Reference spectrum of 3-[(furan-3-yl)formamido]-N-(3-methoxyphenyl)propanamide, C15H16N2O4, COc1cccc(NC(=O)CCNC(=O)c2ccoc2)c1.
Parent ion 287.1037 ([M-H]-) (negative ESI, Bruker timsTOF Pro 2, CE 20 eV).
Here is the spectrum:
ProductMz,RelativeIntensity (%)
176.071,100
287.104,75
110.025,43
122.062,42
164.072,7
107.040,2
